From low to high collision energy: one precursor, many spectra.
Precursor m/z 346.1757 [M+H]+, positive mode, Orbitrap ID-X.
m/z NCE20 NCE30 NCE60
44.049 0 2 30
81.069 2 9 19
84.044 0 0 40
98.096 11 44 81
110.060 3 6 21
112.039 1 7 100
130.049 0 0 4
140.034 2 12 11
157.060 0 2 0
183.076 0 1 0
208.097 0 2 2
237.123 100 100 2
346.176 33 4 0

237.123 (C12H17N2O3+) rules the low-energy spectrum, and 112.039 (C5H6NO2+) rules the high-energy one.
{"fragments": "237.123 C12H17N2O3+; 140.034 C6H6NO3+; 112.039 C5H6NO2+; 110.060 C6H8NO+; 98.096 C6H12N+; 84.044 C4H6NO+; 81.069 C6H9+; 44.049 C2H6N+", "formula": "C18H23N3O4", "smiles": "Cc1cc(OCC2CCCN(C(=O)CN3C(=O)CCC3=O)C2)ccn1"}
